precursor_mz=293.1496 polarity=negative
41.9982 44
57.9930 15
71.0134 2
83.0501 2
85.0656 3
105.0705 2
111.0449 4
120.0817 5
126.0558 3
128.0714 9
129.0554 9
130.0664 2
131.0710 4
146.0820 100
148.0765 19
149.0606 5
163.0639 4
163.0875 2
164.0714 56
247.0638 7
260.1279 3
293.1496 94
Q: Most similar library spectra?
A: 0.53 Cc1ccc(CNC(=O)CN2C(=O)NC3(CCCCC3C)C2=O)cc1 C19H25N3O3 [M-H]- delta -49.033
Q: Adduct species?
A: [M-H]-
Q: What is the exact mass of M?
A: 294.1580
Q: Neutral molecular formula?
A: C15H22N2O4
Q: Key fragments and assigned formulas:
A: 164.0714 C9H10NO2-; 148.0765 C9H10NO-; 146.0820 C6H12NO3-; 129.0554 C6H9O3-; 128.0714 C6H10NO2-; 120.0817 C8H10N-; 57.9930 CNO2-; 41.9982 CNO-
Q: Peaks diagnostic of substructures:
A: 41.9982 = cyanate
Q: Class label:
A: Benzene and substituted derivatives / Benzoic acids and derivatives
Q: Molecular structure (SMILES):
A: Cc1cc(C)cc(C(=O)NOCCCCCC(=O)NO)c1
Q: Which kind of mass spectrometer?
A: Orbitrap ID-X
Q: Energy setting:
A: NCE 20/30/60 merged
